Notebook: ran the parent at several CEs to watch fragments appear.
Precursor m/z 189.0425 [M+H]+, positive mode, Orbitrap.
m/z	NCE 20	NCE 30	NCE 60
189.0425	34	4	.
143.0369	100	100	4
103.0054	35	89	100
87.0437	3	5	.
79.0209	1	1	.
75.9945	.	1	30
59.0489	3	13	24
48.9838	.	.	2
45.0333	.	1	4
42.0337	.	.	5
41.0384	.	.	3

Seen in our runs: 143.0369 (C6H8ClN2+) tops the low-energy scan, 103.0054 (C3H4ClN2+) tops the high-energy scan.
Molecular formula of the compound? C7H9ClN2O2. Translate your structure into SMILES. CC(C)(C(=O)O)n1cc(Cl)cn1.
